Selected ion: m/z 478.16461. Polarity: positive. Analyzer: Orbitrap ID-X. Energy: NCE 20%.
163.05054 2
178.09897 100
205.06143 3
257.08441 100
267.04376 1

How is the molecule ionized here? [M+NH4]+
Molecular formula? C22H24N2O7S
Interpreted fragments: 257.08441 C12H17O4S+, 205.06143 C10H9N2O3+, 178.09897 C11H14O2+
Functional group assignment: amide, imide, sulfone, methoxy, benzene ring
Suggested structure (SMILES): CCOc1cc(C(CS(C)(=O)=O)N2C(=O)c3cccc(NC(C)=O)c3C2=O)ccc1OC
Identify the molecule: Apremilast
